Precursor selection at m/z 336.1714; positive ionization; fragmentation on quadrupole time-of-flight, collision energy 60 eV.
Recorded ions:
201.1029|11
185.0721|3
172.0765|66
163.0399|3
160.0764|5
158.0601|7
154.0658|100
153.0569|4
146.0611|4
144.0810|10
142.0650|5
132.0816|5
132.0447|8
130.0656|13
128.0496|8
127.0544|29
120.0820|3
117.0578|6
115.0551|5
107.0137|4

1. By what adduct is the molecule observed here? [M+H]+
2. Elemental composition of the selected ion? C20H22N3O2+
3. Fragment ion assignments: 201.1029 C12H13N2O+, 172.0765 C11H10NO+, 154.0658 C11H8N+, 130.0656 C9H8N+, 127.0544 C10H7+
4. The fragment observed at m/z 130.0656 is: C9H8N+
5. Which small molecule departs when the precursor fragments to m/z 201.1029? C8H9NO
6. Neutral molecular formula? C20H21N3O2
7. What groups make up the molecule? amide; lactam; tertiary amine; benzene ring; pyrrolidine
8. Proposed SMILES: C1(=O)Nc2ccccc2C12CCN(CC(=O)Nc1ccccc1C)C2
